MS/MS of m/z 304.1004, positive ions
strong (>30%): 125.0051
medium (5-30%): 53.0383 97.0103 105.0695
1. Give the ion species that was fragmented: [M+H]+
2. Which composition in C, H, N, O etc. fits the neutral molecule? C16H17NO3S
3. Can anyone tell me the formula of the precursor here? C16H18NO3S+
4. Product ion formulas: 125.0051 C6H5OS+, 105.0695 C8H9+, 97.0103 C5H5S+
5. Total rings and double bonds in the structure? 9
6. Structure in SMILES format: Cc1cccc(CNC(=O)COC(=O)c2ccc(C)s2)c1
7. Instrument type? Orbitrap ID-X
8. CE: NCE 60
